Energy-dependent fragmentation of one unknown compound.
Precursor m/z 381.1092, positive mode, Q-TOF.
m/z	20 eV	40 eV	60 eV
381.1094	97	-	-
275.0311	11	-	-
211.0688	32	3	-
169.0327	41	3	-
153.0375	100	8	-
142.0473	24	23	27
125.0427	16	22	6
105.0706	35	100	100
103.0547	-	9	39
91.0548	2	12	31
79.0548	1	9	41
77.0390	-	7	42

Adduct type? [M+H]+. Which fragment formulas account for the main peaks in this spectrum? 211.0688 C10H9F2N2O+, 142.0473 C7H6F2N+, 103.0547 C8H7+, 91.0548 C7H7+, 77.0390 C6H5+. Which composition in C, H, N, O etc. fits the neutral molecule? C18H18F2N2O3S. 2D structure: Cc1ccc(S(=O)(=O)NC2CCN(c3c(F)cccc3F)C2=O)c(C)c1. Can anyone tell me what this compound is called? N-[1-(2,6-difluorophenyl)-2-oxopyrrolidin-3-yl]-2,4-dimethylbenzene-1-sulfonamide.
